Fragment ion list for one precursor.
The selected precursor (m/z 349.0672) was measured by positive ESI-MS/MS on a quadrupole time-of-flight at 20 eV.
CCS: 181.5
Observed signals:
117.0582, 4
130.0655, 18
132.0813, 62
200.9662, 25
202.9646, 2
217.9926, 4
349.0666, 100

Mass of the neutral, [M+H]+ basis: 349.0672 - 1.0073 = 348.0599 Da
Elemental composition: C15H17BrN4O, +3.9 ppm, RDBE 9.
Assigned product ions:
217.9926 C6H9BrN3O+, loss of C9H9N
200.9662 C6H6BrN2O+, loss of C9H12N2
132.0813 C9H10N+, loss of C6H8BrN3O
130.0655 C9H8N+, loss of C6H10BrN3O
117.0582 C8H7N+, loss of C7H11BrN3O
What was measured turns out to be CCn1cc(Br)c(C(=O)NC(c2cccnc2)C2CC2)n1, i.e. C15H17BrN4O.
